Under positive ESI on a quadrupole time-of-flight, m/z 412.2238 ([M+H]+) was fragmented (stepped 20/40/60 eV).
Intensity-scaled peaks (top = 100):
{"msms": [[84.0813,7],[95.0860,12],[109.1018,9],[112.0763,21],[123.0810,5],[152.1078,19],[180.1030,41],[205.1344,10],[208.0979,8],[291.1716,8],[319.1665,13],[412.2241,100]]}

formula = C23H29N3O4
smiles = O=C(Nc1ccccc1)C1CCN(C(=O)CN2C(=O)CC3(CCCCC3)C2=O)CC1
name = 1-(2-{1,3-dioxo-2-azaspiro[4.5]decan-2-yl}acetyl)-N-phenylpiperidine-4-carboxamide
